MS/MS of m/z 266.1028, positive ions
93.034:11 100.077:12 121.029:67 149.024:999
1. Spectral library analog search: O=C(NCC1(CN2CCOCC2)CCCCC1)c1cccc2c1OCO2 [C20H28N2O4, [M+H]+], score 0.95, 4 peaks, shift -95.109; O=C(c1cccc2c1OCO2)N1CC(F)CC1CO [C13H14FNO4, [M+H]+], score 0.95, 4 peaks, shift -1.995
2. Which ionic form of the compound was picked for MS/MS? [M+H]+
3. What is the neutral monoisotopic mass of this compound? 265.0950
4. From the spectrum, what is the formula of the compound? C13H15NO5
5. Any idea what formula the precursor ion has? C13H16NO5+
6. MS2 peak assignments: 149.024 C8H5O3+; 121.029 C7H5O2+
7. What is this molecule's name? (3R,5S)-1-(1,3-dioxaindane-4-carbonyl)-5-(hydroxymethyl)pyrrolidin-3-ol
8. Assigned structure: O=C(c1cccc2c1OCO2)N1CC(O)CC1CO
9. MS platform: Bruker timsTOF Pro 2
10. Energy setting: 40 eV
11. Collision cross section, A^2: 156.6
